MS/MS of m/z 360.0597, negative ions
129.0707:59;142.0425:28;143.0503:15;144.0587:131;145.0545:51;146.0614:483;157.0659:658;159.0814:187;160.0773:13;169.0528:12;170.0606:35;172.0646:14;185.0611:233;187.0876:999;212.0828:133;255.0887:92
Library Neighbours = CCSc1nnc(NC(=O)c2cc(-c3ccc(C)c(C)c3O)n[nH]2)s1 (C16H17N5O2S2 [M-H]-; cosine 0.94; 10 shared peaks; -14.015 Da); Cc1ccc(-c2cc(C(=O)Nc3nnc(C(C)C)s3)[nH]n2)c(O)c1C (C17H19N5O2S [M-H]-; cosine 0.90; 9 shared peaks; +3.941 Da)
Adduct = [M-H]-
Formula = C15H15N5O2S2
Fragments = 212.0828 C12H10N3O-, 187.0876 C11H11N2O-, 170.0606 C11H8NO-
Groups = amide; phenol; thioether; benzene ring; pyrazole
Smiles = CSc1nnc(NC(=O)c2cc(-c3cc(C)cc(C)c3O)n[nH]2)s1
Instrument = Bruker timsTOF Pro 2
Collision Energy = 60 eV
Ccs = 188.3
